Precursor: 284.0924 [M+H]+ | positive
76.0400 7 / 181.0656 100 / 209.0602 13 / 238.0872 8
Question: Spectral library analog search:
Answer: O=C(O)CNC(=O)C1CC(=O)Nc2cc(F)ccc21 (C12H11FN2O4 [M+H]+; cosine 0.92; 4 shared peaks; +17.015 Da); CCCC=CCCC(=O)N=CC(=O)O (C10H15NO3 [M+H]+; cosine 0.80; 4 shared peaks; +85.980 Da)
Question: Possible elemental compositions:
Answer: C9H10F5N5 (-1.8 ppm), C7H15FN5O4P (+2.0 ppm), C16H13NO4 (+2.4 ppm), C11H13F4NO3 (+6.9 ppm), C11H22ClNOS2 (+7.0 ppm); 33 CHNOPSFCl formulas within 10 ppm
Question: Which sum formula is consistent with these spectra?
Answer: C16H13NO4
Question: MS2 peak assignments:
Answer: 238.0872 C15H12NO2+, 209.0602 C14H9O2+, 181.0656 C13H9O+, 76.0400 C2H6NO2+
Question: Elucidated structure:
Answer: O=C(O)CNC(=O)Cc1cc2c(ccc3ccccc32)o1
Question: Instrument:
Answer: Bruker timsTOF Pro 2
Question: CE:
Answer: 20 eV
Question: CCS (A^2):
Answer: 165.8
